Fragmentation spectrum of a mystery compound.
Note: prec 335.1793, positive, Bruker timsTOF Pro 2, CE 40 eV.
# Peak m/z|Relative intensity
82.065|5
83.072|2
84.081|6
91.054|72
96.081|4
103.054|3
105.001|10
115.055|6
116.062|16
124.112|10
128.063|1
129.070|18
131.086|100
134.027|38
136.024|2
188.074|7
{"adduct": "[M+H]+", "neutral_mass": "334.1715", "formula": "C18H26N2O2S", "groups": "secondary amine, sulfonamide, benzene ring, piperidine", "smiles": "O=S(=O)(C1CC1)N1CCC(NC2CC(c3ccccc3)C2)CC1", "name": "1-(cyclopropanesulfonyl)-N-(3-phenylcyclobutyl)piperidin-4-amine"}
